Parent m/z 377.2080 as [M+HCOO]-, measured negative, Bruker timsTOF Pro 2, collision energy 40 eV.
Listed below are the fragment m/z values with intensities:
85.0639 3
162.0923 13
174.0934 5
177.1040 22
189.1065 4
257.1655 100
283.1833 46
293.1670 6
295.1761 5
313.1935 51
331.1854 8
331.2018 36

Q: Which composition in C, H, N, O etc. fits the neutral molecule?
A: C19H28N2O3
Q: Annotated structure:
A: Cc1ccc(CNC(=O)CN2CCCC2C2COCCC2O)cc1
